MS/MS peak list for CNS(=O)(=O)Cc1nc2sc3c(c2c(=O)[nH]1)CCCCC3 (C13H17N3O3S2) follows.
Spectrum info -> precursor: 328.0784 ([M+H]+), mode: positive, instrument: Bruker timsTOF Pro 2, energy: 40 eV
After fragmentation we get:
[147.027,7]; [152.017,5]; [175.021,6]; [179.028,16]; [190.069,9]; [191.064,29]; [192.048,13]; [205.044,7]; [206.063,15]; [216.048,34]; [218.051,5]; [233.075,100]
CCS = 173.2
